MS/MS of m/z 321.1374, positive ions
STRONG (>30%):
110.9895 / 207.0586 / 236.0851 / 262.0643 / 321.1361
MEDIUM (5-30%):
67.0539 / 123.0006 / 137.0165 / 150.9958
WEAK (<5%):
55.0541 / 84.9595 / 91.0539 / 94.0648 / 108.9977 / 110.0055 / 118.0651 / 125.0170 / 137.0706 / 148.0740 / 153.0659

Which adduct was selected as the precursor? [M+H]+
Elemental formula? C15H20N4O2S
What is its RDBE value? 8
Please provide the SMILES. CC(C)NC(=O)N1CCCC(c2nnc(-c3cccs3)o2)C1
Which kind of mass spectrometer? Orbitrap ID-X
Collision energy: stepped or merged NCE 20/30/60
